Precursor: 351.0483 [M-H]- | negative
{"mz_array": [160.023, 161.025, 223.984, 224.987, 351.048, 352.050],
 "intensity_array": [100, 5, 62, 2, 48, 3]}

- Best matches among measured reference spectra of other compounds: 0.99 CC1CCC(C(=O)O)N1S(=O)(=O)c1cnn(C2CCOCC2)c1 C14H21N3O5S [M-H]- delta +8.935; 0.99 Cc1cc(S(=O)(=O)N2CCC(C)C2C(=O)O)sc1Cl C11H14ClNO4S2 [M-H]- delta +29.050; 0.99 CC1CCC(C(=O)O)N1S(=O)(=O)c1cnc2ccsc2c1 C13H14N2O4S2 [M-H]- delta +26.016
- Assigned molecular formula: C15H16N2O4S2
- Fragment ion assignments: 223.984 C9H6NO2S2-; 160.023 C9H6NS-
- Write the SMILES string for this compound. O=S(=O)(c1csc(-c2ccccc2)n1)N1CCCCC1C(=O)O
- Instrument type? Bruker timsTOF Pro 2
- Which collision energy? 20 eV
- Collision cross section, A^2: 180.7
